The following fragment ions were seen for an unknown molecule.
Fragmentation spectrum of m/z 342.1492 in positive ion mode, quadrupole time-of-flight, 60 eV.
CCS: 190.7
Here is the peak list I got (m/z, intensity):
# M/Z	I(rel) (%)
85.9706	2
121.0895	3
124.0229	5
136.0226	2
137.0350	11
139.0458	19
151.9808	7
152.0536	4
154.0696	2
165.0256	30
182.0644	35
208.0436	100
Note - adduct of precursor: [M+H]+. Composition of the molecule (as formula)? C15H23N3O4S. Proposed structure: CCNC(=O)CNC(=O)Nc1sc(C(C)(C)C)cc1C(=O)OC. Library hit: methyl 5-tert-butyl-2-({[(ethylcarbamoyl)methyl]carbamoyl}amino)thiophene-3-carboxylate.
